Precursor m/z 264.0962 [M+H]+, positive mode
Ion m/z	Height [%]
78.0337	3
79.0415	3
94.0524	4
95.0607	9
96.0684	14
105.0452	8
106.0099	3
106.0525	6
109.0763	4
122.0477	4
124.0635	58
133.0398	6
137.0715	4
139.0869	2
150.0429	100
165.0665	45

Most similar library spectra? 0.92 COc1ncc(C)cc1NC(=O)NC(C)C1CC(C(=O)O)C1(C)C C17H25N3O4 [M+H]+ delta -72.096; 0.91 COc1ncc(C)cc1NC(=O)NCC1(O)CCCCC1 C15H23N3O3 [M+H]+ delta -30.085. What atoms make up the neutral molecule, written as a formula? C10H12F3N3O2. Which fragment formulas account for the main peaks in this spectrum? 165.0665 C8H9N2O2+; 150.0429 C7H6N2O2+; 124.0635 C6H8N2O+; 96.0684 C5H8N2+; 95.0607 C5H7N2+. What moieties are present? methoxy; urea; pyridine; trifluoromethyl. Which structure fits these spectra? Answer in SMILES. COc1ncc(C)cc1NC(=O)NCC(F)(F)F. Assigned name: 1-(2-methoxy-5-methylpyridin-3-yl)-3-(2,2,2-trifluoroethyl)urea. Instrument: Bruker timsTOF Pro 2. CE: 40 eV. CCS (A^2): 158.6.
